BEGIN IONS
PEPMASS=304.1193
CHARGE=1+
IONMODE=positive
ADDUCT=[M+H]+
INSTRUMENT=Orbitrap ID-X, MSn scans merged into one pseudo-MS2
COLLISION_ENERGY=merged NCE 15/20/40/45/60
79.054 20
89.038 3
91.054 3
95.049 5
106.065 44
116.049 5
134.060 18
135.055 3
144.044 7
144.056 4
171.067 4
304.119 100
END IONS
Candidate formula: C17H13N5O. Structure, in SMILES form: Cc1ccc2ncnc(Oc3ccc(-n4cncn4)cc3)c2c1. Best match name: 6-methyl-4-[4-(1H-1,2,4-triazol-1-yl)phenoxy]quinazoline.
